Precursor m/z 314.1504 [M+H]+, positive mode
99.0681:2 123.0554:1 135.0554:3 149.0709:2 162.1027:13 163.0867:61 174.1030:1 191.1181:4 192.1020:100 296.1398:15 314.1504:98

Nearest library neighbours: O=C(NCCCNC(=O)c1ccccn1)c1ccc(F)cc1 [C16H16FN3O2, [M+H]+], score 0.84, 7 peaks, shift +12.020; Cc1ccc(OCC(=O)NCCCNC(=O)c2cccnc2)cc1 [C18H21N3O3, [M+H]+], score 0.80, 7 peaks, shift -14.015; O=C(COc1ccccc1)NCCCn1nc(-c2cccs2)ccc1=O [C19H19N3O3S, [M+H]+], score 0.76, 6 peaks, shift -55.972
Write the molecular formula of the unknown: C17H19N3O3
SMILES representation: O=C(COc1ccccc1)NCCCNC(=O)c1ccccn1
Which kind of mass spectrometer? Orbitrap ID-X
Which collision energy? NCE 20%
